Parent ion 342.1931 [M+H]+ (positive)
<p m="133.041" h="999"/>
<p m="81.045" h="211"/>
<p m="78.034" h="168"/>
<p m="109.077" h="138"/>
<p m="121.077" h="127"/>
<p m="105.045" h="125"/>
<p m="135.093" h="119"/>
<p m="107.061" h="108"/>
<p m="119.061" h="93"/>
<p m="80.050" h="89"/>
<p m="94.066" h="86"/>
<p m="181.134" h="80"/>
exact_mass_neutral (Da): 341.1852. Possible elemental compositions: C18H23N5O2 (+1.9 ppm), C15H27ClF3N3 (+3.7 ppm), C17H27NO6 (+5.8 ppm), C15H27N5O2S (-8.0 ppm), C15H33ClNO3P (-8.3 ppm); 33 CHNOPSFCl formulas within 10 ppm. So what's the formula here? C18H23N5O2. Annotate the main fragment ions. 133.041 C7H5N2O+; 81.045 C4H5N2+; 78.034 C5H4N+. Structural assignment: CCn1nccc1C1OCCCC1CNC(=O)c1ccc(C#N)n1C. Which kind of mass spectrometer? Bruker timsTOF Pro 2. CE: 60 eV. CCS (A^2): 185.5.
